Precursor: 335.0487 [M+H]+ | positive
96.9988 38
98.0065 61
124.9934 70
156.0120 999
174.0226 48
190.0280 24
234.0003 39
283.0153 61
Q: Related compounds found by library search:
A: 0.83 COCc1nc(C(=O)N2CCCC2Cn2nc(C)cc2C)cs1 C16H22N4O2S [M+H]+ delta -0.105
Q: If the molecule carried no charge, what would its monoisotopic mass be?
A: 334.0399
Q: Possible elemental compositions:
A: C7H13ClF2N6O3S (-3.7 ppm), C13H10F4N2O2S (+4.5 ppm), C10H8F6N2O4 (+7.8 ppm); 113 CHNOPSFCl formulas within 10 ppm
Q: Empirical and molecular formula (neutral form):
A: C13H10F4N2O2S
Q: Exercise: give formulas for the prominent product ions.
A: 283.0153 C12H6F3N2OS+; 156.0120 C6H6NO2S+; 124.9934 C5H3NOS+
Q: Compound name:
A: N-[2-fluoro-5-(trifluoromethyl)phenyl]-2-(methoxymethyl)-1,3-thiazole-4-carboxamide
Q: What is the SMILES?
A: COCc1nc(C(=O)Nc2cc(C(F)(F)F)ccc2F)cs1
Q: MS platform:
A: Bruker timsTOF Pro 2
Q: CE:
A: 40 eV
